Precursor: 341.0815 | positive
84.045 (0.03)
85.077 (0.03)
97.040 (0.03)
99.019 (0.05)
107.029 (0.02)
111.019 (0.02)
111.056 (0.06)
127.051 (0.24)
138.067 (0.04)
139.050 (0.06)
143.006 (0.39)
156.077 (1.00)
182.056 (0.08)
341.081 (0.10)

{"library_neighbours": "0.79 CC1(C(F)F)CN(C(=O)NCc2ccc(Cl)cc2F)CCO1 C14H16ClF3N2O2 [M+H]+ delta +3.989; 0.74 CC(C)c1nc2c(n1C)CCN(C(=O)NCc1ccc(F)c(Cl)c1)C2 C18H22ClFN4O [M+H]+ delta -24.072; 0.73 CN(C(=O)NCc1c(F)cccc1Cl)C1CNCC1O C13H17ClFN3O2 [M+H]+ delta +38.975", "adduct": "[M+H]+", "formula": "C14H14ClFN4O3", "precursor_ion": "C14H15ClFN4O3+", "fragments": "182.056 C7H8N3O3+, 156.077 C6H10N3O2+, 143.006 C7H5ClF+, 139.050 C6H7N2O2+, 138.067 C6H8N3O+, 127.051 C5H7N2O2+, 111.056 C5H7N2O+, 99.019 C3H3N2O2+", "rdbe": "9", "smiles": "O=C1NC(=O)C2(CCN(C(=O)NCc3c(F)cccc3Cl)C2)N1", "instrument": "Bruker timsTOF Pro 2", "collision_energy": "20/40/60 eV combined", "ccs": "175.4"}
